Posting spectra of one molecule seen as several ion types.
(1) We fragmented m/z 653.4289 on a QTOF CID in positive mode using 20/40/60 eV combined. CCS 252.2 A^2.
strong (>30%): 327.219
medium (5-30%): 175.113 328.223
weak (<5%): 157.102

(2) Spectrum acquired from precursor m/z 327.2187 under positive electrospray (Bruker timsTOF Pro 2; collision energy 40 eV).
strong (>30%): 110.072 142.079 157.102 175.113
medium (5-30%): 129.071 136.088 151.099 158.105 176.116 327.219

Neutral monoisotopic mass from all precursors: 326.2108 from 653.4289 as [2M+H]+; 326.2114 from 327.2187 as [M+H]+.
Formula: C19H26N4O
Fragments: from the [2M+H]+ precursor, 327.219 C19H27N4O+, 175.113 C12H15O+, 157.102 C12H13+
Name: 2-(2,2-dimethylpropyl)-N-(1-{5H,6H,7H-pyrrolo[2,1-c][1,2,4]triazol-3-yl}ethyl)benzamide
Smiles: CC(NC(=O)c1ccccc1CC(C)(C)C)c1nnc2n1CCC2
